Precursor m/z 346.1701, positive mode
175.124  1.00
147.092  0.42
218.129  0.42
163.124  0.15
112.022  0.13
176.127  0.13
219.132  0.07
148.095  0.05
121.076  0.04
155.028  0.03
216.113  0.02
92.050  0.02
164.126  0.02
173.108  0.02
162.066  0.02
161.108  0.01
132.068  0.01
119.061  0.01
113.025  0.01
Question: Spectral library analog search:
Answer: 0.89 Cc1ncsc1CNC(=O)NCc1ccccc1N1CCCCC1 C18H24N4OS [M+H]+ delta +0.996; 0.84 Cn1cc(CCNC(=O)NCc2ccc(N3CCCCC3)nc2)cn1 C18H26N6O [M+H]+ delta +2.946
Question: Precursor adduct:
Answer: [M+H]+
Question: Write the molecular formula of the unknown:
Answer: C17H23N5OS
Question: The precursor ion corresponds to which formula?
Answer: C17H24N5OS+
Question: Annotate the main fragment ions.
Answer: 218.129 C12H16N3O+, 175.124 C11H15N2+, 163.124 C10H15N2+, 155.028 C6H7N2OS+, 147.092 C9H11N2+, 121.076 C7H9N2+, 112.022 C5H6NS+
Question: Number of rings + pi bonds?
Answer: 9
Question: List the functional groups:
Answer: urea, pyridine, piperidine, thiazole
Question: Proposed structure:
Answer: CC(NC(=O)NCc1cccnc1N1CCCCC1)c1nccs1
Question: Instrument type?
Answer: Bruker timsTOF Pro 2
Question: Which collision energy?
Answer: 40 eV
Question: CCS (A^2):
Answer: 179.4
